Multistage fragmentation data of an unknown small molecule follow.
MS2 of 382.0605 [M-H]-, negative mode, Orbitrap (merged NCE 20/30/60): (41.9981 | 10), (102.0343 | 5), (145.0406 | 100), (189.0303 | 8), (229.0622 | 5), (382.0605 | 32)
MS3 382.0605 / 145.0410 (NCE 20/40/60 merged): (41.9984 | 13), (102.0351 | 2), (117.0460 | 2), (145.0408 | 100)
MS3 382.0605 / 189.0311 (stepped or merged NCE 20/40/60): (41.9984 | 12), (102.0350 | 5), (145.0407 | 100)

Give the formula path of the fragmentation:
C19H13ClN3O4-, minus C11H8ClNO3 gives C8H5N2O-
C19H13ClN3O4-, minus C10H8ClNO gives C9H5N2O3-
{"formula": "C19H14ClN3O4", "smiles": "O=C(OC1CCN(c2ccccc2Cl)C1=O)c1n[nH]c(=O)c2ccccc12"}
